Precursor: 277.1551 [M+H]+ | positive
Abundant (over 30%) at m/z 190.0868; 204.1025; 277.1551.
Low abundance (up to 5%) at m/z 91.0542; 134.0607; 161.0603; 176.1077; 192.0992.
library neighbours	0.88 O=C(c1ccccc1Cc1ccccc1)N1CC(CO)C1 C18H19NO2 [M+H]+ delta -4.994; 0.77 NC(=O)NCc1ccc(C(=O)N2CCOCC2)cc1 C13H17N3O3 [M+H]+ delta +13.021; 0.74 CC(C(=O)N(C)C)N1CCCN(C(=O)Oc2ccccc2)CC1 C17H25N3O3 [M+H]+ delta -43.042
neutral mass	276.1474
candidate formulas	C15H20N2O3 (+1.6 ppm), C13H25O4P (-4.4 ppm), C14H25ClO3 (-5.1 ppm), C9H21N6O2P (+5.3 ppm), C15H23ClF2 (+7.9 ppm); 13 CHNOPSFCl formulas within 10 ppm
formula	C15H20N2O3
fragments	204.1025 C12H14NO2+, 190.0868 C11H12NO2+
name	N-{[4-(morpholine-4-carbonyl)phenyl]methyl}propanamide
smiles	CCC(=O)NCc1ccc(C(=O)N2CCOCC2)cc1
instrument	Bruker timsTOF Pro 2
collision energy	20 eV
ccs	170.0
